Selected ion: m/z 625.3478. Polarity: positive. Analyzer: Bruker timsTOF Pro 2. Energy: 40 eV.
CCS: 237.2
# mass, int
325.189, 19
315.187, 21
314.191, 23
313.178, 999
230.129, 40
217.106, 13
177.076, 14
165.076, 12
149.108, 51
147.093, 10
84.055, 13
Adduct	[2M+H]+
Neutral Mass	312.1699
Formula	C16H20N6O
Fragments	313.178 C16H21N6O+; 149.108 C9H13N2+
Smiles	Cn1nccc1C1CCCCN1Cc1cc(=O)n2nccc2[nH]1
